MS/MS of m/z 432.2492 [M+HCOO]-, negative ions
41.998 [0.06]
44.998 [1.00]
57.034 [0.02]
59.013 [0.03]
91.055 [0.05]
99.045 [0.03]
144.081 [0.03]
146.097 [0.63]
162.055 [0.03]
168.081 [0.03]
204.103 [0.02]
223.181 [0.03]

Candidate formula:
C22H33N3O3
What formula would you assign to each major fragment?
168.081 C12H10N-; 146.097 C10H12N-; 144.081 C10H10N-; 91.055 C7H7-; 41.998 CNO-
In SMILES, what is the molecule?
CC1OCC(=O)N(Cc2ccccc2)C1C(=O)NC1CC(C)(C)NC(C)(C)C1
Instrument:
Orbitrap ID-X
Which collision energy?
60% (normalized)
